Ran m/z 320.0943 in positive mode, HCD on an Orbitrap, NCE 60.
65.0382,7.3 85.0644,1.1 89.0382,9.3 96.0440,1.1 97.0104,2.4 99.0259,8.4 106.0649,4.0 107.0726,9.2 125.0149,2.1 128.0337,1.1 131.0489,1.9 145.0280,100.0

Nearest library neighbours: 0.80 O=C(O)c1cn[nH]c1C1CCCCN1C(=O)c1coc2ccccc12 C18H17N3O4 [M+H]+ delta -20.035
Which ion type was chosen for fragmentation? [M+H]+
State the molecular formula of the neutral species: C16H17NO4S
Main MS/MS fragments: 145.0280 C9H5O2+; 99.0259 C5H7S+; 89.0382 C7H5+
Single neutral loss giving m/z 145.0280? C7H13NO2S
Proposed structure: C1C(SCC(=O)OC)CCN1C(=O)c1cc2ccccc2o1
